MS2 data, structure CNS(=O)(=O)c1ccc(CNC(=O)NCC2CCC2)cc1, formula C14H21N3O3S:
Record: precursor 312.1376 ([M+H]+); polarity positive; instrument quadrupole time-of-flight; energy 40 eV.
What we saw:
Strong (30-100%):
120.082
Medium (5-30%):
77.038 [C6H5+], 79.055 [C6H7+], 89.039 [C7H5+], 91.053 [C7H7+], 106.066 [C7H8N+], 122.060 [C7H8NO+], 149.074
CCS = 176.0
